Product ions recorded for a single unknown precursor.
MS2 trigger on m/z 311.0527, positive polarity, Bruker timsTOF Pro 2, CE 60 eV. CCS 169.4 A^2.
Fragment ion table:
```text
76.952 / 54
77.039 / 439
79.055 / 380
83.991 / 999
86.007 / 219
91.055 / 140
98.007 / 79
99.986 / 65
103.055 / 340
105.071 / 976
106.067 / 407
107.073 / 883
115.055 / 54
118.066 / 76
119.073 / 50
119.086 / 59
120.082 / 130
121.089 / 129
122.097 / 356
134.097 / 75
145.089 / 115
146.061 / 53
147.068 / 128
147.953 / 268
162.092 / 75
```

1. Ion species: [M+H]+
2. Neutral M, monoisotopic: 310.0446
3. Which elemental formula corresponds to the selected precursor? C13H15N2O3S2+
4. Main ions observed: 107.073 C7H9N+; 105.071 C8H9+; 83.991 C3H2NS+
5. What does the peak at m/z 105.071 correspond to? C8H9+
6. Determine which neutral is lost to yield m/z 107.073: C6H6NO3S2
7. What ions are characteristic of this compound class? 77.039 = phenyl
8. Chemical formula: C13H14N2O3S2
9. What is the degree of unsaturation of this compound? 8
10. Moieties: amide, benzene ring, thiazole
11. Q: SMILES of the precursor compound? Cc1cc(C)cc(NC(=O)CS(=O)(=O)c2nccs2)c1
